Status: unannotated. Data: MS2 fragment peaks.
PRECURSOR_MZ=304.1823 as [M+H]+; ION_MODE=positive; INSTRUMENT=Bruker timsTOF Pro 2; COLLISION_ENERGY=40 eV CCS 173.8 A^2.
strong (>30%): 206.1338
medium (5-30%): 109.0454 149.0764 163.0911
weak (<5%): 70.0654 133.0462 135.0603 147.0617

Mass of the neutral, [M+H]+ basis: 304.1823 - 1.0073 = 303.1750 Da
A 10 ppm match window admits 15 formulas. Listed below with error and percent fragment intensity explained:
C17H22FN3O +1.1 ppm, 100%
C14H23F2N3O2 -2.7 ppm, 18%
C9H21N9O3 -5.6 ppm, 19%
C10H19F2N9 +6.2 ppm, 96%
C12H25N5O2S +7.0 ppm, 74%
Formula C17H22FN3O matches the most product ion signal (+1.1 ppm, 8 rings plus double bonds).
Explained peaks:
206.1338 C13H17FN+, loss of C4H6N2O
163.0911 C11H12F+, loss of C6H11N3O
149.0764 C10H10F+, loss of C7H13N3O
135.0603 C9H8F+, loss of C8H15N3O
109.0454 C7H6F+, loss of C10H17N3O; fluorobenzyl
Product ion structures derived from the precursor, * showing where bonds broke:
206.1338 *CN1CCCC(c2ccc(F)cc2)CC1
109.0454 *C(*)c1ccc(F)cc1
Annotation: C1CCC(c2ccc(F)cc2)CCN1Cc1nnc(CC)o1, C17H22FN3O
